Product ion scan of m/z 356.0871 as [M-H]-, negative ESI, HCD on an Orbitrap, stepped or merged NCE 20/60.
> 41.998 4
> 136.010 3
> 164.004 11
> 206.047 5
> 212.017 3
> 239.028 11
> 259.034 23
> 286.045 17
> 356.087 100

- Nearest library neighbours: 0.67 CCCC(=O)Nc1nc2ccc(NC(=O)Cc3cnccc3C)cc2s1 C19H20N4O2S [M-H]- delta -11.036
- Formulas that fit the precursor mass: C10H17F6N3O2S (-0.5 ppm), C18H16FN3O2S (-1.0 ppm), C18H13F6N (-2.4 ppm), C12H18ClF6NO2 (+3.8 ppm), C17H15N3O6 (-4.8 ppm); 53 CHNOPSFCl formulas within 5 ppm
- Determine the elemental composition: C18H16FN3O2S
- Which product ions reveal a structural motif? 41.998 = cyanate
- Name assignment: N-[2-(butyrylamino)-1,3-benzothiazol-6-yl]-2-fluorobenzamide
- Proposed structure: CCCC(=O)Nc1nc2ccc(NC(=O)c3ccccc3F)cc2s1
